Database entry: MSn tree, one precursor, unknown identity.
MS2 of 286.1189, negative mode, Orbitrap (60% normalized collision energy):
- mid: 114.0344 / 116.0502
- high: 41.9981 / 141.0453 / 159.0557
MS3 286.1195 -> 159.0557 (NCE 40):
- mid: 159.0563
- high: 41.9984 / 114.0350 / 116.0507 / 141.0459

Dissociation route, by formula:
C15H16N3O3- -(C6H9NO2)-> C9H7N2O-
Adduct: [M-H]-
Formula: C15H17N3O3
Smiles: NC(=O)C1(O)CCN(C(=O)c2cccc3cc[nH]c23)CC1
